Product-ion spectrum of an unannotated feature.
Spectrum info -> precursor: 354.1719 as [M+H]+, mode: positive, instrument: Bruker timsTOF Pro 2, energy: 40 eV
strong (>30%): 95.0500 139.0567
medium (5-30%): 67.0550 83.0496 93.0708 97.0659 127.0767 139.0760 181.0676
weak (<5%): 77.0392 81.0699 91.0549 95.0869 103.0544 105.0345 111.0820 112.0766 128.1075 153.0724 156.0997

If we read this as [M+H]+, the neutral should be 354.1719 - 1.0073 = 353.1646 Da.
47 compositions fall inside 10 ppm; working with C18H24FNO5 (+2.2 ppm; RDBE 7).
How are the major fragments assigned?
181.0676 C10H10FO2+, loss of C8H15NO3
139.0567 C8H8FO+, loss of C10H17NO4
127.0767 C7H11O2+, loss of C11H14FNO3
97.0659 C6H9O+, loss of C12H16FNO4
95.0869 C7H11+, loss of C11H14FNO5
83.0496 C5H7O+, loss of C13H18FNO4
67.0550 C5H7+, loss of C13H18FNO5
Which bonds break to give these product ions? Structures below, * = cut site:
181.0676 *C(=O)CCc1ccc(OC)c(F)c1
139.0567 *Cc1ccc(OC)c(F)c1
127.0767 *C(=O)C(*)C1CCOCC1
97.0659 *C(*)C1CCOCC1
The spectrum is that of 3-[3-(3-fluoro-4-methoxyphenyl)propanamido]-2-(oxan-4-yl)propanoic acid, C18H24FNO5, SMILES COc1ccc(CCC(=O)NCC(C(=O)O)C2CCOCC2)cc1F.
